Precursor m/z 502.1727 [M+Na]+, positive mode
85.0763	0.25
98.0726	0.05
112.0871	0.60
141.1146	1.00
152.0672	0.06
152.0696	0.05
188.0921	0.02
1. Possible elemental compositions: C19H31F2N5O3S2 (-0.3 ppm), C24H25F4N3O3 (+0.6 ppm), C13H28ClF6N7O3 (-2.4 ppm), C17H35ClFN3O7S (-7.0 ppm); 249 CHNOPSFCl formulas within 10 ppm
2. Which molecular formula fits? C24H25F4N3O3
3. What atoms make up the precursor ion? C24H25F4N3NaO3+
4. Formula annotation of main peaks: 152.0672 C6H9F3N+, 141.1146 C8H15NO+
5. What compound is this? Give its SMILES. O=C(c1ccc(Oc2ccccc2F)nc1)N1CCC(C2CCCN(C(=O)C(F)(F)F)C2)CC1
6. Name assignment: 2,2,2-trifluoro-1-{1'-[6-(2-fluorophenoxy)pyridine-3-carbonyl]-[3,4'-bipiperidin]-1-yl}ethan-1-one
7. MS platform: Bruker timsTOF Pro 2
8. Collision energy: 60 eV
9. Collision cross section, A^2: 209.4
